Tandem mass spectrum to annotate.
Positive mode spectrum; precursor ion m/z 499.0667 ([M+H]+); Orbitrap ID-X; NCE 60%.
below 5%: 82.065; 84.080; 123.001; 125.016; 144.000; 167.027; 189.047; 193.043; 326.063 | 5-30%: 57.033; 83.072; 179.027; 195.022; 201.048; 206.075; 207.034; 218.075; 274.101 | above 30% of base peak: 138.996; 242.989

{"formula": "C20H20ClFN4O4S2", "smiles": "CCc1nc(-c2csc(S(=O)(=O)N3CCCC(C(=O)Nc4ccc(F)c(Cl)c4)C3)c2)no1"}
